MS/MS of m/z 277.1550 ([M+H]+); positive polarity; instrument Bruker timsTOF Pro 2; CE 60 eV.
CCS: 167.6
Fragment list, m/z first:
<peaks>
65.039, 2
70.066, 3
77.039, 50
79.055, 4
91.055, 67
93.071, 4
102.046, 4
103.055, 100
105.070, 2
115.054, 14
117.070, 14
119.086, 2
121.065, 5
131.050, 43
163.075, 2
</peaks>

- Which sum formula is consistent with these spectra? C15H20N2O3
- Inferred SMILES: c1(C(=O)OC)ccc(CCN2CCCC2C(N)=O)cc1
